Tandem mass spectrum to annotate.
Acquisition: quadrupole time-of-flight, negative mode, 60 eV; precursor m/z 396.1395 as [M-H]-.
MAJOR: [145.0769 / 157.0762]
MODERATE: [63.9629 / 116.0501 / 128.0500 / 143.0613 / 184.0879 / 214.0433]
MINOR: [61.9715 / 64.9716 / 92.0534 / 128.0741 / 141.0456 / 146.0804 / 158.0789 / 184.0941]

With [M-H]- as the ion type, we get M = 396.1395 + 1.0073 = 397.1468.
Mass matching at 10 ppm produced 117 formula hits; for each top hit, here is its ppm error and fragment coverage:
C18H24FN3O4S -1.0 ppm, 100%
C21H23N3O3S +1.9 ppm, 100%
C19H28NO4PS -2.2 ppm, 100%
Result: C21H23N3O3S (+1.9 ppm, RDBE 12). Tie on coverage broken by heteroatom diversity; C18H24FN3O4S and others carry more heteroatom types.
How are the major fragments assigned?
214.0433 C11H8N3S-, loss of C10H14O3
184.0879 C11H10N3-, loss of C10H12O3S
157.0762 C10H9N2-, loss of C11H13NO3S
145.0769 C9H9N2-, loss of C12H13NO3S
143.0613 C9H7N2-, loss of C12H15NO3S
64.9716 HO2S-, loss of C21H21N3O
63.9629 O2S-, loss of C21H22N3O
The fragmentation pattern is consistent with n1(-c2ccccc2)cc(CNS(=O)(=O)CCc2ccc3c(c2)CCO3)c(C)n1, formula C21H23N3O3S.
